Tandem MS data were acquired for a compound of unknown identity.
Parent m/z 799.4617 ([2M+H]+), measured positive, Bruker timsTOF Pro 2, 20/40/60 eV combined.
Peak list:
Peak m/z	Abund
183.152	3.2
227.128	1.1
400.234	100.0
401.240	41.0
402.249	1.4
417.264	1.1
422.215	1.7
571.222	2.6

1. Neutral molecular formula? C21H29N5O3
2. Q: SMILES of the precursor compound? Cc1nc(C#N)c(N2CCC(C(=O)N3CCCC(N4CCCCC4=O)C3)CC2)o1
3. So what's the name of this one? 2-methyl-5-(4-{2-oxo-[1,3'-bipiperidine]-1'-carbonyl}piperidin-1-yl)-1,3-oxazole-4-carbonitrile
